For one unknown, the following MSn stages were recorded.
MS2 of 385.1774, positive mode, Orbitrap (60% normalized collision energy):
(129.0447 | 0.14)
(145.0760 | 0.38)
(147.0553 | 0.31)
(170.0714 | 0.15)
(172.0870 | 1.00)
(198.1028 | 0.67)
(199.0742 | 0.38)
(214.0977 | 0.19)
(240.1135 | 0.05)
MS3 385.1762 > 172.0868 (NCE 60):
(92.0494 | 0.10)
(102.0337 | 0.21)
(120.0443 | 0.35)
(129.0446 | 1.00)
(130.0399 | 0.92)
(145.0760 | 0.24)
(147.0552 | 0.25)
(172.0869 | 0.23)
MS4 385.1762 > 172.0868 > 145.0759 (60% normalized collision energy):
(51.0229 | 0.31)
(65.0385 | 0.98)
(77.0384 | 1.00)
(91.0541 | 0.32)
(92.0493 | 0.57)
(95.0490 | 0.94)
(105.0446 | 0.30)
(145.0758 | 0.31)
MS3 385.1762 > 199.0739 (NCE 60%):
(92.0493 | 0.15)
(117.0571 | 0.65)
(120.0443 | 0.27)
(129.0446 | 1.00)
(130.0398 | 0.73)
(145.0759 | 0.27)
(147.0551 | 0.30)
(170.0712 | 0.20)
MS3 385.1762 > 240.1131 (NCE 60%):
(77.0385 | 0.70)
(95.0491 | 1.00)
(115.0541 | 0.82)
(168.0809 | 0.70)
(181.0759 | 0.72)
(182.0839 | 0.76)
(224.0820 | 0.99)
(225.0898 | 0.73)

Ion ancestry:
C22H21N6O+ -(C12H11N3O)-> C10H10N3+ -(CHN)-> C9H9N2+
C22H21N6O+ -(C11H12N3)-> C11H9N3O+
C22H21N6O+ -(C8H7N3)-> C14H14N3O+
Anyone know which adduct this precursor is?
[M+H]+
Molecular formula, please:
C22H20N6O
Structure, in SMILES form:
O=c1cc(N2CCN(c3cnc4ccccc4n3)CC2)c(-c2ccccc2)n[nH]1
